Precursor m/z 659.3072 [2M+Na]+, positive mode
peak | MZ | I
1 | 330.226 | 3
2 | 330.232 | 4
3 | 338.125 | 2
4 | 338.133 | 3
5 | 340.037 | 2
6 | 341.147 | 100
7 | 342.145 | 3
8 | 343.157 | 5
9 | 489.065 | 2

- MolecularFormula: C17H22N2O4
- Molecular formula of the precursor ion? C34H44N4NaO8+
- Annotate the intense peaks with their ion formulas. 341.147 C17H22N2NaO4+
- Instrument: Bruker timsTOF Pro 2
- CE: 20 eV
- CCS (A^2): 234.4
